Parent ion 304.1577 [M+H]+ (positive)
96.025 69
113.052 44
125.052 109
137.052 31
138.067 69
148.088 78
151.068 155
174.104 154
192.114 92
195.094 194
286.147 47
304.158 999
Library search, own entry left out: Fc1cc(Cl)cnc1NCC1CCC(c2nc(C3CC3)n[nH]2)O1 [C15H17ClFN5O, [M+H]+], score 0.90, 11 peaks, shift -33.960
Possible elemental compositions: C12H19F2N5O2 (-0.9 ppm), C13H23FN3O2P (-2.5 ppm), C15H18FN5O (+2.9 ppm); 20 CHNOPSFCl formulas within 10 ppm
Assigned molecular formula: C15H18FN5O
Note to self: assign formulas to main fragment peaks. 195.094 C10H12FN2O+, 151.068 C8H8FN2+, 125.052 C6H6FN2+
How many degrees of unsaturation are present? 9
Structural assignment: Fc1cccnc1NCC1CCC(c2nc(C3CC3)n[nH]2)O1
Which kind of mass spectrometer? Bruker timsTOF Pro 2
Collision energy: stepped 20/40/60 eV
CCS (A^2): 166.5
